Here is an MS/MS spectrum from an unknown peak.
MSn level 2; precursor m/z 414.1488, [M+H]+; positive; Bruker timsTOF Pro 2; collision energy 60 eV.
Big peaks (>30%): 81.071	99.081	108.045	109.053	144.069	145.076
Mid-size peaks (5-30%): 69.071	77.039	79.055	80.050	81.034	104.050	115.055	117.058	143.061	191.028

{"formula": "C21H23N3O4S", "groups": "aniline nitrogen; sulfonamide; benzene ring; pyrazole", "smiles": "O=S(=O)(Nc1ccc(OCC2CCOCC2)cc1)c1cnn(-c2ccccc2)c1"}
